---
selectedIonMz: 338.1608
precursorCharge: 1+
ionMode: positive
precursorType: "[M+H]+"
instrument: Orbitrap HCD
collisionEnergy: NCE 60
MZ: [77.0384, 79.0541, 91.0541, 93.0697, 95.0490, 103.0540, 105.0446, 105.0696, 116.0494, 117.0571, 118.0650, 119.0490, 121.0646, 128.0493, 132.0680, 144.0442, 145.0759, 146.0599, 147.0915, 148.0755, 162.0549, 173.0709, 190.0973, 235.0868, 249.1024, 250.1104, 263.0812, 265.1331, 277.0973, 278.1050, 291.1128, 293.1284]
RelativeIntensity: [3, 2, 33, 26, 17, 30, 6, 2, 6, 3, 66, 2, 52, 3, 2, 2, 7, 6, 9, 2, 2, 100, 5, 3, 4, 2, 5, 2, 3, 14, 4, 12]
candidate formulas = C18H27NOS2 (+0.3 ppm), C15H23ClF3N3 (+0.8 ppm), C18H19N5O2 (-1.0 ppm), C10H21ClFN9O (-1.9 ppm), C11H24FN7S2 (+4.9 ppm); 19 CHNOPSFCl formulas within 5 ppm
formula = C18H19N5O2
fragments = 121.0646 C8H9O+, 118.0650 C8H8N+, 91.0541 C7H7+
diagnostic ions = 91.0541 = benzyl/tropylium, 77.0384 = phenyl
rdbe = 12
groups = amide, phenol, benzene ring
smiles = c1cc(CCNC(=O)c2ccc(C)c(C)c2-n2cnnn2)ccc1O
name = EiM08-39695
